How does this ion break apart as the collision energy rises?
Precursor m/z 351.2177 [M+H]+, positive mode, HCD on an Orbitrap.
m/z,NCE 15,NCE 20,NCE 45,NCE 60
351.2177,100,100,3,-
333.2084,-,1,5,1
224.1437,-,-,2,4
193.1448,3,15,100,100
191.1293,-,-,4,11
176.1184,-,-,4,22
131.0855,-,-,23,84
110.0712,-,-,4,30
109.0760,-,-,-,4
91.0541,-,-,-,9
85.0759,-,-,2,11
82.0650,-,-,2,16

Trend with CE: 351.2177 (C21H27N4O+) dominant early, 193.1448 (C10H17N4+) dominant late.
Fragments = 193.1448 C10H17N4+; 191.1293 C10H15N4+; 176.1184 C10H14N3+; 131.0855 C10H11+; 110.0712 C5H8N3+; 82.0650 C5H8N+
Formula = C21H26N4O
Smiles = O=C(Cc1ccc2c(c1)CCC2)N1CCC(c2nnc3n2CCC3)CC1
